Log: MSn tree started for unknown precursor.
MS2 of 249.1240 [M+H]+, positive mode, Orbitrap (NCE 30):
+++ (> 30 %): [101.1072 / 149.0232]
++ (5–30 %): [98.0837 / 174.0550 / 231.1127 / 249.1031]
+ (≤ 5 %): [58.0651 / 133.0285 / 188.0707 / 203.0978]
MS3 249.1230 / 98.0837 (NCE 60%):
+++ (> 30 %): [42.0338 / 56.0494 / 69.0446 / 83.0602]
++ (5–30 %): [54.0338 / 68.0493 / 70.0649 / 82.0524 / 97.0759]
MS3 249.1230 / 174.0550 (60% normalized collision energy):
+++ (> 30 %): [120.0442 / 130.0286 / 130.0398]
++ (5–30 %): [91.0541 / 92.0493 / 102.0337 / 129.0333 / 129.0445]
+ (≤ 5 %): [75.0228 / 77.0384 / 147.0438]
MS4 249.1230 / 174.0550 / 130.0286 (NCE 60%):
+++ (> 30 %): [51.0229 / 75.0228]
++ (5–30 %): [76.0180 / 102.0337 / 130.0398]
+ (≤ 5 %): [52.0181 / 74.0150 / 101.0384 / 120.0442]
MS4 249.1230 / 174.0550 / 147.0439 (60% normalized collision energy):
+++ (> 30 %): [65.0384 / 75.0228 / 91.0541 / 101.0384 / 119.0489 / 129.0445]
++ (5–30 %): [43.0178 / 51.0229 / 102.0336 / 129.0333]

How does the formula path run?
C13H17N2O3+, minus C8H7O3 gives C5H10N2+
C13H17N2O3+, minus C3H9NO gives C10H8NO2+, minus C2H4O gives C8H4NO+
C13H17N2O3+, minus C3H9NO gives C10H8NO2+, minus CHN gives C9H7O2+
1. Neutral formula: C13H16N2O3
2. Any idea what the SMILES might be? CN1CCN(C(=O)c2ccccc2C(=O)O)CC1
